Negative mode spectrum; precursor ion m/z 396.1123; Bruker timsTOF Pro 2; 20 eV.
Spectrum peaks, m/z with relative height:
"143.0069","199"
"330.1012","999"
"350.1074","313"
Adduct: [M+HCOO]-
Neutral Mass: 351.1150
Candidate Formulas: C17H19ClFN3O2 (-2.5 ppm), C13H15ClFN9 (+5.1 ppm), C14H23Cl2N3O3 (+7.0 ppm), C13H12F3N9 (-7.6 ppm); 79 CHNOPSFCl formulas within 10 ppm
Formula: C17H19ClFN3O2
Fragments: 350.1074 C17H18ClFN3O2-; 330.1012 C17H17ClN3O2-; 143.0069 C7H5ClF-
Smiles: Cc1nn(C)cc1C1OCCC1NC(=O)Cc1cccc(Cl)c1F
Name: 2-(3-chloro-2-fluorophenyl)-N-[(2R,3S)-2-(1,3-dimethyl-1H-pyrazol-4-yl)oxolan-3-yl]acetamide
